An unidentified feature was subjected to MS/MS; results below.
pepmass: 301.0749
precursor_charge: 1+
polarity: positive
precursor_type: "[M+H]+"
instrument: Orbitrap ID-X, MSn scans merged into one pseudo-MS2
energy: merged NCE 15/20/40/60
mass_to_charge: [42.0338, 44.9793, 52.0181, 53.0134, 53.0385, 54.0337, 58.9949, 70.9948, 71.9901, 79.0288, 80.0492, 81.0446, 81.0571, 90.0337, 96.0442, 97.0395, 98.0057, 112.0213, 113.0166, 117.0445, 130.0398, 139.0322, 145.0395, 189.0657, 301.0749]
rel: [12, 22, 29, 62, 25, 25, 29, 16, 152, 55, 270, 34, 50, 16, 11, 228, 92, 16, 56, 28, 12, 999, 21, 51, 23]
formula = C14H12N4O2S
smiles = N#Cc1cccc(NC(=O)OCCSc2ncccn2)c1
